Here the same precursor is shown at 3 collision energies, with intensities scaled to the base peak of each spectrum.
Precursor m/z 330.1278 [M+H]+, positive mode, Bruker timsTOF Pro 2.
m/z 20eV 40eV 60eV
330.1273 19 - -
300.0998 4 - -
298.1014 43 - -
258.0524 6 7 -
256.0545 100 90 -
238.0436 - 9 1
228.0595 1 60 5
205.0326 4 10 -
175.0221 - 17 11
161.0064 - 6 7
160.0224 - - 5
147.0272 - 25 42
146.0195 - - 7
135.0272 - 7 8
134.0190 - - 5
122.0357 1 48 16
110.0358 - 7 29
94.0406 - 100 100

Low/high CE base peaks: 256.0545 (C13H10N3OS+) / 94.0406 (C4H4N3+).
formula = C17H19N3O2S
smiles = c12ccccc1sc(C(=O)Nc1ccnn1C(C)C)c2COC
name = 3-(methoxymethyl)-N-[1-(propan-2-yl)-1H-pyrazol-5-yl]-1-benzothiophene-2-carboxamide
